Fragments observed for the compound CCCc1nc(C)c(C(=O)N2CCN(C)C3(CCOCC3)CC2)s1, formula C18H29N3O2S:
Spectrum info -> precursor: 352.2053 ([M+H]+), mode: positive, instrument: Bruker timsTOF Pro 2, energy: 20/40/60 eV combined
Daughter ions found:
140.0534   31 "C7H10NS+", 168.0484   41 "C8H10NOS+", 211.0907   33 "C10H15N2OS+", 225.1065   100 "C11H17N2OS+", 242.1330   17 "C11H20N3OS+", 254.1328   10 "C12H20N3OS+", 321.1640   15 "C17H25N2O2S+", 352.2057   66 "C18H30N3O2S+"
CCS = 183.2
